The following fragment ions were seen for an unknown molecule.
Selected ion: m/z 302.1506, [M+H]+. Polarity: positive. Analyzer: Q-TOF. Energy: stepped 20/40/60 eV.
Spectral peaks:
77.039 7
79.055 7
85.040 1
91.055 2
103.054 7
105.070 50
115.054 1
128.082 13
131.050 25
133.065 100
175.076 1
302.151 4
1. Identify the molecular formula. C16H19N3O3
2. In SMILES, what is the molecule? Cc1noc(C(C)NC(=O)CC2CCOc3ccccc32)n1
